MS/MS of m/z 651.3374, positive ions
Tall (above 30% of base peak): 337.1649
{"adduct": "[2M+Na]+", "neutral_mass": "314.1743", "formula": "C17H22N4O2", "rdbe": "9", "instrument": "Bruker timsTOF Pro 2", "collision_energy": "20/40/60 eV combined", "ccs": "259.5"}
